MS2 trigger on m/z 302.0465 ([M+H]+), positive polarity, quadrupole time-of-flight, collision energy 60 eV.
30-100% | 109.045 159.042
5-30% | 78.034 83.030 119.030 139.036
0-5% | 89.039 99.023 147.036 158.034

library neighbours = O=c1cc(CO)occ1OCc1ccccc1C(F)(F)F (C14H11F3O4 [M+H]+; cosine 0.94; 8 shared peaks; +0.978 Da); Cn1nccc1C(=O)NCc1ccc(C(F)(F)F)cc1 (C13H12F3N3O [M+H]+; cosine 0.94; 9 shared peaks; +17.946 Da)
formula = C13H10F3NO2S
fragments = 159.042 C8H6F3+, 119.030 C8H4F+, 109.045 C7H6F+, 78.034 C5H4N+
smiles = O=S(=O)(Cc1ccccc1C(F)(F)F)c1ccccn1
name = 2-{[2-(trifluoromethyl)phenyl]methanesulfonyl}pyridine
